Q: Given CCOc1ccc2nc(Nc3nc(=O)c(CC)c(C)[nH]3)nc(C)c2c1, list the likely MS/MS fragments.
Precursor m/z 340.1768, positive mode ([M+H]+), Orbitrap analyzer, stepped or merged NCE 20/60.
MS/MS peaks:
340.1765 / 100 C18H22N5O2+ | 229.1086 / 19 | 201.0771 / 16 | 283.1430 / 13 | 112.0755 / 9 | 176.0819 / 8 C9H10N3O+ | 312.1457 / 7 C16H18N5O2+ | 204.1132 / 5 C11H14N3O+
